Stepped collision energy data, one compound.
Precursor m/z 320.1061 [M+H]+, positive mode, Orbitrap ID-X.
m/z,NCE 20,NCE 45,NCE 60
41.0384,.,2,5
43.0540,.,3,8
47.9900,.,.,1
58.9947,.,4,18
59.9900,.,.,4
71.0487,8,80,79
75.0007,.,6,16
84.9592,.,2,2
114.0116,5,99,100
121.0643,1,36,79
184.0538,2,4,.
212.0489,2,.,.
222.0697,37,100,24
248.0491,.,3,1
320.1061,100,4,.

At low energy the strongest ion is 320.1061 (C15H18N3O3S+), but at high energy 114.0116 (C3H4N3S+) outgrows it.
fragments	222.0697 C10H12N3OS+, 121.0643 C8H9O+, 114.0116 C3H4N3S+, 71.0487 C4H7O+
formula	C15H17N3O3S
smiles	COc1ccc(Cc2nnc(NC(=O)C3CCCO3)s2)cc1
